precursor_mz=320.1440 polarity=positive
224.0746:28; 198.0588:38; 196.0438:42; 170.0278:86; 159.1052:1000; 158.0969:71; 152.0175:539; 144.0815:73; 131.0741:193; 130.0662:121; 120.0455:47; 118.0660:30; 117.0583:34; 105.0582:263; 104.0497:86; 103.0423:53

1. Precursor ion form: [M+H]+
2. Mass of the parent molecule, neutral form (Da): 319.1354
3. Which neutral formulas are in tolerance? C15H26ClNO2S (-1.7 ppm), C11H24F2NO5P (+2.2 ppm), C16H21N3O2S (+4.0 ppm), C12H25Cl2F2N3 (-8.3 ppm), C9H24ClFN5O2P (+8.5 ppm); 42 CHNOPSFCl formulas within 10 ppm
4. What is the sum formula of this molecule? C16H21N3O2S
5. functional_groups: sulfone, aniline nitrogen, benzene ring, piperidine, imidazole
6. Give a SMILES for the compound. CCS(=O)(=O)c1ccc(N2CCC(n3ccnc3)CC2)cc1
7. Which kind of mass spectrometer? Bruker timsTOF Pro 2
8. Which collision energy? 60 eV
9. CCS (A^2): 166.1
